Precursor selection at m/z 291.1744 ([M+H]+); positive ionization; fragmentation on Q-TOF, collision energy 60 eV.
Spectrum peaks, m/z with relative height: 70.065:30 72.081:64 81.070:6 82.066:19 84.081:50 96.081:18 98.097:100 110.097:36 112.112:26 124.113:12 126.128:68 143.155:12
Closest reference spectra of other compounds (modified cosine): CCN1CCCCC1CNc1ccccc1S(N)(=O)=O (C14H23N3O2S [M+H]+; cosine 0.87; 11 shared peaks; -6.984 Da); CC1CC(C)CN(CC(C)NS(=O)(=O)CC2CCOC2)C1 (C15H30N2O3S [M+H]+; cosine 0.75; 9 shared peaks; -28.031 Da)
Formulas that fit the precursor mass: C13H23F5O (+0.7 ppm), C13H24ClFN4 (-0.8 ppm), C11H20F2N6O (+1.6 ppm), C13H26N2O3S (+2.4 ppm), C14H19FN6 (+5.5 ppm); 13 CHNOPSFCl formulas within 10 ppm
Provide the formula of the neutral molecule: C13H26N2O3S
Structure, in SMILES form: CCN1CCCC(CNS(=O)(=O)C2CCOC2C)C1
